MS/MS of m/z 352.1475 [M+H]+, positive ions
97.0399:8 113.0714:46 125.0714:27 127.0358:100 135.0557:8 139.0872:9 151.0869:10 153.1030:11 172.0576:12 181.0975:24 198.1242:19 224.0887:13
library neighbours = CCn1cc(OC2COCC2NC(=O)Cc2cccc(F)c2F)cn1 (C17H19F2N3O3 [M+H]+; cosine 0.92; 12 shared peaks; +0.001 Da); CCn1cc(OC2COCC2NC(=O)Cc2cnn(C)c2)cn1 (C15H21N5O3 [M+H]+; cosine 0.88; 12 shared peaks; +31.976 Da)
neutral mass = 351.1394
candidate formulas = C12H22F5N3OS (-0.4 ppm), C17H19F2N3O3 (+2.2 ppm), C10H22N7O5P (-5.1 ppm), C20H18FN3O2 (+5.5 ppm); 64 CHNOPSFCl formulas within 10 ppm
formula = C17H19F2N3O3
precursor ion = C17H20F2N3O3+
name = 2-(2,5-difluorophenyl)-N-[(3S,4S)-4-[(1-ethyl-1H-pyrazol-4-yl)oxy]oxolan-3-yl]acetamide
smiles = O1CC(NC(=O)Cc2cc(F)ccc2F)C(Oc2cnn(CC)c2)C1
instrument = Bruker timsTOF Pro 2
collision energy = 40 eV
ccs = 173.1
